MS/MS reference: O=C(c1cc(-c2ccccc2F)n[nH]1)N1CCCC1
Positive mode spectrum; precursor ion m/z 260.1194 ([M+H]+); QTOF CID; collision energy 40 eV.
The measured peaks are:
Large, above 30% of base peak: m/z 134.0406 / 189.0469 [C10H6FN2O+]
Medium, 5-30%: m/z 133.0454
Small, below 5%: m/z 72.0809 [C4H10N+]
